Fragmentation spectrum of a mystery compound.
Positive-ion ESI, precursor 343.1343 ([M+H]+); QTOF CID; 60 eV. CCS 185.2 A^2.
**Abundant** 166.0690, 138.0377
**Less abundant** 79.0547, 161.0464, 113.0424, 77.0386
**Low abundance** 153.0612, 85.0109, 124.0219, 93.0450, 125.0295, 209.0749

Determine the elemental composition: C16H18N6OS. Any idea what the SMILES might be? Cc1ccnc2nc(C(=O)NCCc3nc4c(s3)CCCC4)nn12.
